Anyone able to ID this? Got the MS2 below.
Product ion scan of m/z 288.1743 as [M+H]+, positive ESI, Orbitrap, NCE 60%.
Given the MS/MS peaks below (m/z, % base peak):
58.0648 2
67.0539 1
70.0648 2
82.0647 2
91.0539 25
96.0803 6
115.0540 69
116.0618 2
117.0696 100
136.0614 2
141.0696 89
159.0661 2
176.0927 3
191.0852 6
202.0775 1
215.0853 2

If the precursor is [M+H]+, then M = 288.1743 - 1.0073 = 287.1670 Da.
Entry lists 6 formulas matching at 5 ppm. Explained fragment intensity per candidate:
C11H19F2N7 +0.1 ppm, 47%
C13H22F5N -0.8 ppm, 5%
C13H25N3O2S +1.0 ppm, 12%
C21H21N -1.3 ppm, 98%
C8H20F3N7O -3.9 ppm, 61%
Chosen: C21H21N. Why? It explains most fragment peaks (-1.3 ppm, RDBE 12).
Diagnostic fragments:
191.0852 C15H11+, loss of C6H11N
141.0696 C11H9+, loss of C10H13N
117.0696 C9H9+, loss of C12H13N
115.0540 C9H7+, loss of C12H15N
91.0539 C7H7+, loss of C14H15N; benzyl/tropylium
Proposed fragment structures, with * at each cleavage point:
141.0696 *Cc1cccc2ccccc12
117.0696 *CC=Cc1ccccc1
115.0540 *CC=Cc1ccccc1
Output: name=Naftifine; formula=C21H21N; smiles=c1cccc2cccc(CN(C)CC=Cc3ccccc3)c12
Q: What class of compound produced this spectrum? Benzenoids > Naphthalenes
